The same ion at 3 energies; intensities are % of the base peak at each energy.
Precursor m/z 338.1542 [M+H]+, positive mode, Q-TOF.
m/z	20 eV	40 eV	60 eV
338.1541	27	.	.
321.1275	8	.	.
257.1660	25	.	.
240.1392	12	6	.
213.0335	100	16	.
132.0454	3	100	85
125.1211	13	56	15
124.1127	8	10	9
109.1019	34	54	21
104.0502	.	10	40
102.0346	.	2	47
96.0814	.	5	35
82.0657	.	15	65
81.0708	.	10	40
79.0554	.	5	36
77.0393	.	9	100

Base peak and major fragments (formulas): 132.0454 C8H6NO+; 125.1211 C8H15N+; 109.1019 C8H13+; 104.0502 C7H6N+; 102.0346 C7H4N+; 96.0814 C6H10N+; 82.0657 C5H8N+; 81.0708 C6H9+
Formula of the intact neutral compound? C16H23N3O3S
Molecular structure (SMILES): NC1(CNS(=O)(=O)Cc2noc3ccccc23)CCCCCC1
